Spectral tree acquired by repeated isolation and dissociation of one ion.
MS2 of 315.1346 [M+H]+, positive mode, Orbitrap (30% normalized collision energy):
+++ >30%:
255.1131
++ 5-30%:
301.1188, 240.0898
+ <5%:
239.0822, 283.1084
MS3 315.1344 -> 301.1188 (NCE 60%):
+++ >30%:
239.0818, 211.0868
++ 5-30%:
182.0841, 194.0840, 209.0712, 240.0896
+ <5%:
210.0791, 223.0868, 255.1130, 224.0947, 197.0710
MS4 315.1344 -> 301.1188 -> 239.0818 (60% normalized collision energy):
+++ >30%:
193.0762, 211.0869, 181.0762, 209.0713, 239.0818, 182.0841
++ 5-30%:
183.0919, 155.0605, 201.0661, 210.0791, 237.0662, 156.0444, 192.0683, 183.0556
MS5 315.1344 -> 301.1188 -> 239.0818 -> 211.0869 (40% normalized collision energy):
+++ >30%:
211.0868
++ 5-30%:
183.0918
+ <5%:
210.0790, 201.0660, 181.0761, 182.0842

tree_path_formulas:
C17H19N2O4+ -(CH2)-> C16H17N2O4+ -(C2H6O2)-> C14H11N2O2+ -(CO)-> C13H11N2O+
Molecular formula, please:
C17H18N2O4
Proposed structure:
CCc1c(C(=O)OC)ncc2[nH]c3cc(OC)c(OC)cc3c12
Common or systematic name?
DMCM
